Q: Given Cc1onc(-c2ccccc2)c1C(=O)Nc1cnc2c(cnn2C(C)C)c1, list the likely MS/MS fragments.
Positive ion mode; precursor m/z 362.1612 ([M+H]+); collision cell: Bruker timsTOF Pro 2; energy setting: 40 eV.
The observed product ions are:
HIGH (> 30 %): 161.0464
MID (5–30 %): 144.0450	160.0766	203.0936	236.0933	261.0781	278.1044	320.1153
